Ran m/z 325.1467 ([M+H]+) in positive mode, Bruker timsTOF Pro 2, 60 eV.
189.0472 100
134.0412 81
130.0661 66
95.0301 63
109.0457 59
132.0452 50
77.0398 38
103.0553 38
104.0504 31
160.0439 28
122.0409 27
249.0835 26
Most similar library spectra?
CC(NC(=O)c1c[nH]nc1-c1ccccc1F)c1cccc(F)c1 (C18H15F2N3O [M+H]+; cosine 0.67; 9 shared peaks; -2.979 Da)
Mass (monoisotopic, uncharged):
324.1386
Possible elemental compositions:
C15H18F2N4O2 (-1.1 ppm), C18H17FN4O (+2.4 ppm), C8H18F2N10S (-3.2 ppm), C12H19F3N4O3 (-4.6 ppm), C12H22ClFN4O3 (+9.2 ppm); 43 CHNOPSFCl formulas within 10 ppm
Molecular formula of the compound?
C18H17FN4O
Annotated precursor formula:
C18H18FN4O+
SMILES:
CNCc1cccc(NC(=O)c2ccn(-c3ccc(F)cc3)n2)c1
